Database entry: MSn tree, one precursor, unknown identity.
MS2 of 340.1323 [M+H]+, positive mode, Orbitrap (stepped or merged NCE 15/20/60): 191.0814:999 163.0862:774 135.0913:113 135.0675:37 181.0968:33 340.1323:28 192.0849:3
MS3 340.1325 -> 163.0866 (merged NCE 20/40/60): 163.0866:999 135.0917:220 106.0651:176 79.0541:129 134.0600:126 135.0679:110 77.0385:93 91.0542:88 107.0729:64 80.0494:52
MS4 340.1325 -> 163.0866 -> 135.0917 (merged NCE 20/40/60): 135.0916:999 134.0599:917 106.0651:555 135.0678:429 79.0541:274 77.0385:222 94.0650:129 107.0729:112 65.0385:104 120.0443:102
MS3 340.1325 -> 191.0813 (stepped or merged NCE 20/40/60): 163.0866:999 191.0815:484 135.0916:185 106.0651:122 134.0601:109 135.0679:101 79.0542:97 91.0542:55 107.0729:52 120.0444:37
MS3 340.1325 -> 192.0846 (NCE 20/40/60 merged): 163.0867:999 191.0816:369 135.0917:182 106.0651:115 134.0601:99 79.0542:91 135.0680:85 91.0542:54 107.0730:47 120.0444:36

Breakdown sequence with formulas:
C15H22N3O4S+ -(C6H11NO3S)-> C9H11N2O+ -(CO)-> C8H11N2+
C15H22N3O4S+ -(C5H11NO2S)-> C10H11N2O2+
formula: C15H21N3O4S
smiles: CSCCC(NC(=O)Cn1nc2c(cc1=O)CCCC2)C(=O)O
